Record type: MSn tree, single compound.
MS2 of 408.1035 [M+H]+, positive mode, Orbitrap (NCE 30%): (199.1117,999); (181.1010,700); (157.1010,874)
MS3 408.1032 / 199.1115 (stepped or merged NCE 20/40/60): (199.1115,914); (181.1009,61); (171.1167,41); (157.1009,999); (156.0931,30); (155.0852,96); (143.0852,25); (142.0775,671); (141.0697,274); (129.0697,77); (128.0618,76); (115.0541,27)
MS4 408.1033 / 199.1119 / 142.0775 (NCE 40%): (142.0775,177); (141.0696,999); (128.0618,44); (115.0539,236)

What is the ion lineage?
C20H23ClNO4S+, minus C6H8ClNO3S gives C14H15O+, minus C3H5O gives C11H10+
formula	C20H22ClNO4S
smiles	Cc1ccc2c(c1CCC(=O)O)CCC(NS(=O)(=O)c1ccc(Cl)cc1)C2
name	terutroban
